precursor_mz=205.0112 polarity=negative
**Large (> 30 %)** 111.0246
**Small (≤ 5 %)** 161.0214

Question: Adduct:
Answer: [M-H]-
Question: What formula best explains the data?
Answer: C8H5F3O3
Question: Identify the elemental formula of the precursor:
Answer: C8H4F3O3-
Question: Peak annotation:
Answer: 111.0246 C6H4FO-
Question: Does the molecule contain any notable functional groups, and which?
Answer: carboxylic acid; benzene ring; aryl fluoride
Question: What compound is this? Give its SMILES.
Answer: O=C(O)c1ccc(F)cc1OC(F)F
Question: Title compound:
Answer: 2-(difluoromethoxy)-4-fluorobenzoic acid
Question: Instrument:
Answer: Orbitrap ID-X
Question: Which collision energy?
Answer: NCE 20%
